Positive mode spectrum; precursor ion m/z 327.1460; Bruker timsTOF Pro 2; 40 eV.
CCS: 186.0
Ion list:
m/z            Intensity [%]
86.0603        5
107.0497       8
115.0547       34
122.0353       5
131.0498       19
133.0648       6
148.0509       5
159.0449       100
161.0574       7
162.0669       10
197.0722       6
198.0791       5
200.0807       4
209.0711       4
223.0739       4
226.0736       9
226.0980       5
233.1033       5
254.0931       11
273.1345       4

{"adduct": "[M+H]+", "neutral_mass": "326.1379", "fragments": "254.0931 C14H12N3O2+, 162.0669 C8H8N3O+, 159.0449 C10H7O2+, 131.0498 C9H7O+, 115.0547 C9H7+", "formula": "C17H18N4O3", "rdbe": "11", "smiles": "CN(C)C(=O)Cn1cc(NC(=O)C2=Cc3ccccc3OC2)cn1"}
